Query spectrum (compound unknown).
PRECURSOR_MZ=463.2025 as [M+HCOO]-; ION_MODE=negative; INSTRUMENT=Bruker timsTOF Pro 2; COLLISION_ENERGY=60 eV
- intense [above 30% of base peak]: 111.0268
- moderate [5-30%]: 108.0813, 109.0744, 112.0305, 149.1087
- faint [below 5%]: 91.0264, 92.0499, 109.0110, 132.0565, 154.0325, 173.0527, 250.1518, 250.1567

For [M+HCOO]- the neutral molecule weighs 463.2025 - 44.9982 = 418.2043.
With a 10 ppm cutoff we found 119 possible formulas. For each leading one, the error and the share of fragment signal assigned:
C21H30N4O3S +1.0 ppm, 100%
C13H26N10O6 +1.5 ppm, 100%
C22H23FN8 +3.2 ppm, 100%
Fragments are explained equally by C21H30N4O3S and C13H26N10O6; identified formula C21H30N4O3S (+1.0 ppm, RDBE 9).
Fragment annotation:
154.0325 C7H8NOS-, loss of C15H23N3O4
149.1087 C9H13N2-, loss of C13H18N2O5S
111.0268 C6H7S-, loss of C16H24N4O5
108.0813 C7H10N-, loss of C15H21N3O5S
Substructure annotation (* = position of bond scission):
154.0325 *NC(=O)c1cc(C)sc1C
111.0268 *c1cc(C)sc1C
Spectrum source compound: C(COC)N1C(=O)CC(CNC(=O)c2cc(C)sc2C)C1c1cnn(C(C)C)c1, C21H30N4O3S.
A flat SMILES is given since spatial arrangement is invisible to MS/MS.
